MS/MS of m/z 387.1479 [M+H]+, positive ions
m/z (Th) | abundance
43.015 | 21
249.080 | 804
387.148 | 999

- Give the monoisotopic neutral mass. 386.1413
- Neutral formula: C19H22N4O3S
- Peak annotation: 249.080 C11H13N4OS+
- Seeing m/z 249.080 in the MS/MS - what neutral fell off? C8H10O2
- Notes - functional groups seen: ketone; phenol; thioether; benzene ring
- What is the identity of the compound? 9-(3-ethoxy-4-hydroxyphenyl)-2-(ethylsulfanyl)-5,6,7,9-tetrahydro[1,2,4]triazolo[5,1-b]quinazolin-8(4H)-one
- Assigned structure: CCOc1cc(C2C3=C(CCCC3=O)Nc3nc(SCC)nn32)ccc1O
- Instrument: Orbitrap ID-X
- Energy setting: NCE 20
